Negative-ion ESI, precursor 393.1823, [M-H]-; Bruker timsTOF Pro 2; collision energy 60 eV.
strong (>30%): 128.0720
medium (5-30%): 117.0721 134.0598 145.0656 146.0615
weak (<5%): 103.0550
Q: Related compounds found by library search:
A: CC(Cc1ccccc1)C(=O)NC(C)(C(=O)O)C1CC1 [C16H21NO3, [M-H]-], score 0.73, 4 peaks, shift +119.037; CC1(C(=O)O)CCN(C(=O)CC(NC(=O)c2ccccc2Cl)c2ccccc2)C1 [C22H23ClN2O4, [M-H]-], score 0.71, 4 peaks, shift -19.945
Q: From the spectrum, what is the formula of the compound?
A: C23H26N2O4
Q: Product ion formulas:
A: 146.0615 C9H8NO-, 145.0656 C10H9O-, 134.0598 C8H8NO-, 128.0720 C6H10NO2-, 117.0721 C9H9-
Q: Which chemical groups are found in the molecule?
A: carboxylic acid, amide, benzene ring
Q: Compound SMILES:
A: Cc1ccc(C(=O)NC(CC(=O)NC2(CC(=O)O)CCC2)c2ccccc2)cc1
